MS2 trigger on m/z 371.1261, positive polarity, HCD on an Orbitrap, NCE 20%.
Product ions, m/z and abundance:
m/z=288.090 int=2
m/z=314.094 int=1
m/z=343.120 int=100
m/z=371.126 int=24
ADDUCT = [M+H]+
NEUTRAL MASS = 370.1190
FORMULA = C17H15FN6O3
SMILES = Cn1nnc(-c2ccc(-c3ccc(N4CC(CO)OC4=O)cc3F)cn2)n1
NAME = Tedizolid
